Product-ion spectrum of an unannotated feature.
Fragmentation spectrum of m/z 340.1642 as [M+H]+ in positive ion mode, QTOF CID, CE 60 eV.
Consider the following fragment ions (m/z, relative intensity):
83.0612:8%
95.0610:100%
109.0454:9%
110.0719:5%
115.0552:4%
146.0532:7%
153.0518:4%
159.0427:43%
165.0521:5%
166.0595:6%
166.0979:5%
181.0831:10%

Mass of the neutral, [M+H]+ basis: 340.1642 - 1.0073 = 339.1569 Da
43 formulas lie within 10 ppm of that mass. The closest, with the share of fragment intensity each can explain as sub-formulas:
C14H21F4N3O2 -0.2 ppm, 100%
C12H18FN9O2 +0.5 ppm, 100%
C17H20F3N3O +3.2 ppm, 100%
C14H24F3N3OS -6.8 ppm, 100%
C16H22FN3O4 -7.4 ppm, 100%
Spectrum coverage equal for C17H20F3N3O and C14H21F4N3O2. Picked C17H20F3N3O, +3.2 ppm, RDBE 8.
The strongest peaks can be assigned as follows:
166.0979 C8H12N3O+, loss of C9H9F3
159.0427 C8H6F3+, loss of C9H15N3O
109.0454 C7H6F+, loss of C10H15F2N3O
83.0612 C4H7N2+, loss of C13H14F3NO
Putative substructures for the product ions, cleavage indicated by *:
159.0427 *Cc1ccc(C(F)(F)F)cc1
83.0612 *c1ccnn1C
Confirmed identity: N-[(1-methyl-1H-pyrazol-5-yl)methyl]-2-{[4-(trifluoromethyl)phenyl]methyl}butanamide, C17H20F3N3O, C(C)C(Cc1ccc(C(F)(F)F)cc1)C(=O)NCc1ccnn1C
